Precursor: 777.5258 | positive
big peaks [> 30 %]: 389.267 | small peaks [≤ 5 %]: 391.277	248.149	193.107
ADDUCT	[2M+H]+
FORMULA	C20H32N6O2
PRECURSOR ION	C40H65N12O4+
SMILES	CN(C)C(=O)c1ccc(N2CCN(CC(=O)N(C)C3CCCCC3)CC2)nn1
INSTRUMENT	Bruker timsTOF Pro 2
COLLISION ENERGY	40 eV
CCS	277.4
